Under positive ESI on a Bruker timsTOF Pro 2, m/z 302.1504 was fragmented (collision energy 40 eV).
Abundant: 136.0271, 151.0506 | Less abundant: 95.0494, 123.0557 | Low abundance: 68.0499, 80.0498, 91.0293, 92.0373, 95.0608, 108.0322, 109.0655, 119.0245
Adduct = [M+H]+
Formula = C16H19N3O3
Groups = methoxy, urea, pyridine, furan
Smiles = COc1ncccc1NC(=O)N(Cc1ccc(C)o1)C1CC1
